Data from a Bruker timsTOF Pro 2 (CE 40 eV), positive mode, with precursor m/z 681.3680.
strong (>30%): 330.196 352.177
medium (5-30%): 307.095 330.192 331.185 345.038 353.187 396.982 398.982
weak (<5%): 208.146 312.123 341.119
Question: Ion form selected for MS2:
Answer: [2M+Na]+
Question: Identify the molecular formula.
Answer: C19H24FN3O
